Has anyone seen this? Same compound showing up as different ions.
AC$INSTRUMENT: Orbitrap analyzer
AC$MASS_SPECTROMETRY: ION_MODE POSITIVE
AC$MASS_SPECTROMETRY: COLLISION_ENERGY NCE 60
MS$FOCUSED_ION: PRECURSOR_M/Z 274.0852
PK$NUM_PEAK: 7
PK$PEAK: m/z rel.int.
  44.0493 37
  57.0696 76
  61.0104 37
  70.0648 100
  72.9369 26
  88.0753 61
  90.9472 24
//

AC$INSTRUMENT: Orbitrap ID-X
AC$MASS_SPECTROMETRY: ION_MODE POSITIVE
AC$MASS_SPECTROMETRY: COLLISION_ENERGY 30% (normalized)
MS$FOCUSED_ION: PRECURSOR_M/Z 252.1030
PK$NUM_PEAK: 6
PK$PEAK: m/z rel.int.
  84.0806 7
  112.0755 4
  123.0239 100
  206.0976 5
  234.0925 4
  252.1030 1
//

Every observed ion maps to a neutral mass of 251.0960 from 274.0852 as [M+Na]+, 251.0957 from 252.1030 as [M+H]+.
1. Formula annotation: C13H14FNO3
2. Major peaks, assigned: from the [M+Na]+ precursor, 88.0753 C4H10NO+; 70.0648 C4H8N+; 57.0696 C4H9+; 44.0493 C2H6N+
3. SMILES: O=C(O)C1CCCN(C(=O)c2ccc(F)cc2)C1
